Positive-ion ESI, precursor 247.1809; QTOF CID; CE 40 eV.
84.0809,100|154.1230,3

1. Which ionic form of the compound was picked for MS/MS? [M+H]+
2. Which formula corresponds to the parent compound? C15H22N2O
3. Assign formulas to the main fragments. 84.0809 C5H10N+
4. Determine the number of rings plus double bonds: 6
5. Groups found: amide; aniline nitrogen; benzene ring; piperidine
6. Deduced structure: CCCC(=O)N1CCCC(Nc2ccccc2)C1
